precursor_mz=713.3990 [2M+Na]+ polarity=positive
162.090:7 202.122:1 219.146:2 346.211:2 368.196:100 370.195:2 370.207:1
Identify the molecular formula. C19H27N3O3. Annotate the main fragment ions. 368.196 C19H27N3NaO3+; 162.090 C10H12NO+. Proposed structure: CC(Oc1cccnc1)C(=O)NC1CCC(C(=O)N2CCCCC2)C1. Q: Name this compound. N-[(1S,3R)-3-(piperidine-1-carbonyl)cyclopentyl]-2-(pyridin-3-yloxy)propanamide. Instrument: Bruker timsTOF Pro 2. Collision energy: 20/40/60 eV combined. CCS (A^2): 263.8.
